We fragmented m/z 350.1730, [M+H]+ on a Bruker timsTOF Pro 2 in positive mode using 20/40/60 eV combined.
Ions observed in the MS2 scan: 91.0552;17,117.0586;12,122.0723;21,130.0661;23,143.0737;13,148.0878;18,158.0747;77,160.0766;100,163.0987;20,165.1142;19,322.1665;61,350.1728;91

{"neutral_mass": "349.1651", "precursor_ion": "C18H20N7O+", "fragments": "165.1142 C8H13N4+, 163.0987 C8H11N4+, 148.0878 C8H10N3+, 122.0723 C6H8N3+, 91.0552 C7H7+", "formula": "C18H19N7O", "rdbe": "13", "groups": "amide; aniline nitrogen; benzene ring; piperazine", "smiles": "Cc1ccc(-n2cc(C(=O)N3CCN(c4cccnn4)CC3)nn2)cc1"}
